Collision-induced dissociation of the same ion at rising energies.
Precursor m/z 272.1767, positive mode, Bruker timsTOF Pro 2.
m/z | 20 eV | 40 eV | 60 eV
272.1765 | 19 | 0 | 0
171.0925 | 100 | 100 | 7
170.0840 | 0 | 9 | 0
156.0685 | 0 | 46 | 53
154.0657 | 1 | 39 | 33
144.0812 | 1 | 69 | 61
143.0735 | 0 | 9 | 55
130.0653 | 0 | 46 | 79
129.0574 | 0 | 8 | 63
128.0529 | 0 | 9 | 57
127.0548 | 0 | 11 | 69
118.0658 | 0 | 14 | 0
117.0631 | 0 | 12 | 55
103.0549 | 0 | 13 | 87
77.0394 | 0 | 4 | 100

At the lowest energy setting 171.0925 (C11H11N2+) is the base peak; at the highest, 77.0394 (C6H5+) is.
{"adduct": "[M+H]+", "fragments": "171.0925 C11H11N2+; 156.0685 C10H8N2+; 154.0657 C11H8N+; 144.0812 C10H10N+; 143.0735 C10H9N+; 130.0653 C9H8N+; 129.0574 C9H7N+; 127.0548 C10H7+", "formula": "C16H21N3O", "smiles": "Cc1ccn(-c2ccccc2CNC2CCOC2C)n1", "name": "2-methyl-N-{[2-(3-methyl-1H-pyrazol-1-yl)phenyl]methyl}oxolan-3-amine"}
